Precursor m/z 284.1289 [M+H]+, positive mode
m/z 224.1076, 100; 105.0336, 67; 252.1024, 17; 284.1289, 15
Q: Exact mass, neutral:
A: 283.1208
Q: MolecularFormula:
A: C17H17NO3
Q: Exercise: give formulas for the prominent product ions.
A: 252.1024 C16H14NO2+; 224.1076 C15H14NO+; 105.0336 C7H5O+
Q: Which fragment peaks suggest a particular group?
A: 105.0336 = benzoyl
Q: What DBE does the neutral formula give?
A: 10
Q: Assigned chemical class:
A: Organic acids and derivatives > Carboxylic acids and derivatives > Amino acids, peptides, and analogues
Q: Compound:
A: N-Benzoyl-L-Phenylalanine Methyl Ester
Q: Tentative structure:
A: COC(=O)C(Cc1ccccc1)NC(=O)c1ccccc1
Q: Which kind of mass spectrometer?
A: Orbitrap ID-X
Q: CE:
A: NCE 15%
